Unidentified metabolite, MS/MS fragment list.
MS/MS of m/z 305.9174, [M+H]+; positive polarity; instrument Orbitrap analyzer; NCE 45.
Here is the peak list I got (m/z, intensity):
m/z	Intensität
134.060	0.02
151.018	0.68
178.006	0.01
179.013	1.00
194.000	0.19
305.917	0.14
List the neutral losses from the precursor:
I (an iodine radical) to 179.013
What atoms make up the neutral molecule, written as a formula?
C9H5ClINO
How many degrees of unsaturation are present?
7
What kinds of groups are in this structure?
phenol; benzene ring; pyridine; aryl chloride
Tentative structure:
Oc1c(I)cc(Cl)c2cccnc12
So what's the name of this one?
clioquinol
